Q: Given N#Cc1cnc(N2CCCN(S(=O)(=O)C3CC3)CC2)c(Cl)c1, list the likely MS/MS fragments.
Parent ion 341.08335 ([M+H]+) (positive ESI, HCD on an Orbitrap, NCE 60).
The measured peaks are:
56.04925 Th, 15
57.05705 Th, 20
68.04920 Th, 38
69.05697 Th, 23
82.06483 Th, 73
83.07262 Th, 96
150.06734 Th, 26
151.07466 Th, 24
166.01619 Th, 66
178.01649 Th, 26
180.03223 Th, 100
194.04796 Th, 27
